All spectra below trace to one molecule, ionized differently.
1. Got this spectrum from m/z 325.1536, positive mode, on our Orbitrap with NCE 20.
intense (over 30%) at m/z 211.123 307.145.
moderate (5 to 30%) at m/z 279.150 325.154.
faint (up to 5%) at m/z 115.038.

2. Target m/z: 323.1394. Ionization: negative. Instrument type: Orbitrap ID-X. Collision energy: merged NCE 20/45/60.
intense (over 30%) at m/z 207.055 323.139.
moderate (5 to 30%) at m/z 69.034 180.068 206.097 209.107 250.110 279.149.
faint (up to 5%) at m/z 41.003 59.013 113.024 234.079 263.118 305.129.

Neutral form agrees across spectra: 324.1463 from 325.1536 as [M+H]+; 324.1467 from 323.1394 as [M-H]-.
Suggest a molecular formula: C19H20N2O3. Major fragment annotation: from the [M-H]- precursor, 279.149 C18H19N2O-, 250.110 C16H14N2O-, 207.055 C13H7N2O-, 180.068 C12H8N2-, 69.034 C4H5O-. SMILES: CCn1c2ccccc2c2cc(NC(=O)CCCC(=O)O)ccc21.
